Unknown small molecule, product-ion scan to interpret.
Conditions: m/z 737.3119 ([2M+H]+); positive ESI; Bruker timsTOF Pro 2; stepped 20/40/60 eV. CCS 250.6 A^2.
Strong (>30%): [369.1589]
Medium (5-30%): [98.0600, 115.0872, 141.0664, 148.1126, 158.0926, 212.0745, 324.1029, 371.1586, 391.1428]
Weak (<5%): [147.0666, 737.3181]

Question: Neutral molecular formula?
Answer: C16H24N4O4S
Question: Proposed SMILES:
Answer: CC(NC(=O)NCC1CCC(=O)N1)c1ccc(S(=O)(=O)N(C)C)cc1
Question: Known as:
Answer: 1-{1-[4-(dimethylsulfamoyl)phenyl]ethyl}-3-{[(2S)-5-oxopyrrolidin-2-yl]methyl}urea
